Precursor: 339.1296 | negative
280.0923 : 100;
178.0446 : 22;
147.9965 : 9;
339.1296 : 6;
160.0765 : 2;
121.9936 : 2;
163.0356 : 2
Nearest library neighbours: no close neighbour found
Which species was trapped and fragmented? [M-H]-
Suggest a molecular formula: C18H20N4OS
Seeing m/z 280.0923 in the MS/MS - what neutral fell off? C2H5NO
Key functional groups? amide; benzene ring; thiophene; pyrimidine
Which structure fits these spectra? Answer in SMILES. N(Cc1ccc(CNc2nc(CC)nc3sccc23)cc1)C(C)=O
Instrument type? Bruker timsTOF Pro 2
Which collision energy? 40 eV
Collision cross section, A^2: 194.4
